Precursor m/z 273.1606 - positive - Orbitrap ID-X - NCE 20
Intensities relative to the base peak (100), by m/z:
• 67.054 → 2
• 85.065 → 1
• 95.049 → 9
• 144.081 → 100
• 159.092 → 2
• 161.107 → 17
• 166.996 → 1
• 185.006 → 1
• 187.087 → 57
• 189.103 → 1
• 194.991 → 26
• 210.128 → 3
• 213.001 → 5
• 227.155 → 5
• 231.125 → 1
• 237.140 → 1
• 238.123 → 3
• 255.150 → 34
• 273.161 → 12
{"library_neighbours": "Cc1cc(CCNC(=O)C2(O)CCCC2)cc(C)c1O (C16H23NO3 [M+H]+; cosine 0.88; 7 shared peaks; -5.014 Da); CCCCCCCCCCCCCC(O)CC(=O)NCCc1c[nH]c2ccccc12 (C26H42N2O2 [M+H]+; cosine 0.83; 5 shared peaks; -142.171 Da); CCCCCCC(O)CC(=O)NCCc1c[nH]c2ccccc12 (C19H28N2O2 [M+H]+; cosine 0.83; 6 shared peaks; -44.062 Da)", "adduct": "[M+H]+", "neutral_mass": "272.1525", "candidate_formulas": "C13H21FN2O3 (-1.1 ppm), C14H25O3P (-3.0 ppm), C16H20N2O2 (+3.1 ppm), C15H25ClO2 (-3.6 ppm); 8 CHNOPSFCl formulas within 5 ppm", "formula": "C16H20N2O2", "precursor_ion": "C16H21N2O2+"}
